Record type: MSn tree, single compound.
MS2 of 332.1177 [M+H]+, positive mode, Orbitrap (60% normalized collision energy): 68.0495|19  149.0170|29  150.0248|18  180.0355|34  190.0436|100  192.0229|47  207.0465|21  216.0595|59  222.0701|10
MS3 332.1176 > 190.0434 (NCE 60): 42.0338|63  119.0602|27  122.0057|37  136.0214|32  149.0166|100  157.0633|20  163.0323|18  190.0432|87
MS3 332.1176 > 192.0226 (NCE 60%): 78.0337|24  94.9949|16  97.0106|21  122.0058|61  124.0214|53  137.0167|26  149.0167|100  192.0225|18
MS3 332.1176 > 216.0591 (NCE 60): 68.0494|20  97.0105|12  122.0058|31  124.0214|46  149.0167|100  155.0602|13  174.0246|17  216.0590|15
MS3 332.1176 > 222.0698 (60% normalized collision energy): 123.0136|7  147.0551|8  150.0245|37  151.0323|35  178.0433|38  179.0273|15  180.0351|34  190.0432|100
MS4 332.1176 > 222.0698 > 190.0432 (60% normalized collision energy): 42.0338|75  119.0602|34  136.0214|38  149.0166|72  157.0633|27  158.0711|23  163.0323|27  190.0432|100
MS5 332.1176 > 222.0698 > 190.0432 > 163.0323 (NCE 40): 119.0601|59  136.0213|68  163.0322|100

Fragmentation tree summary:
C15H18N5O2S+ -(C6H10N2O2)-> C9H8N3S+
C15H18N5O2S+ -(C4H8N2O2)-> C11H10N3S+
C15H18N5O2S+ -(C5H6N2O)-> C10H12N3OS+ -(CH4O)-> C9H8N3S+ -(CHN)-> C8H7N2S+
What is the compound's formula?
C15H17N5O2S
Connectivity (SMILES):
COC1CC(c2nnc(C)o2)N(c2ncnc3sc(C)cc23)C1
